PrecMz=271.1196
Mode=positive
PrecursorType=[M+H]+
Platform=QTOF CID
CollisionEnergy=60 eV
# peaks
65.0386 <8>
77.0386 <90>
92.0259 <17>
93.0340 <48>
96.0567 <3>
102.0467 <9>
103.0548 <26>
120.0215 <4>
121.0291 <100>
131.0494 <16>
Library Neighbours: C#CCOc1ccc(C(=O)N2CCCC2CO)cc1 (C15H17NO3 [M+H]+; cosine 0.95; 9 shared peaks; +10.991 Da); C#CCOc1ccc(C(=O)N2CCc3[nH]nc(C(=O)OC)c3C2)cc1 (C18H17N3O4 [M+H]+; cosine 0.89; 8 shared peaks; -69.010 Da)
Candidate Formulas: C11H23FO2S2 (-0.1 ppm), C14H14N4O2 (+2.4 ppm), C13H18O6 (+7.3 ppm), C7H19FN6S2 (+9.8 ppm); 21 CHNOPSFCl formulas within 10 ppm
Formula: C14H14N4O2
Smiles: C#CCOc1ccc(C(=O)NCCc2nnc[nH]2)cc1
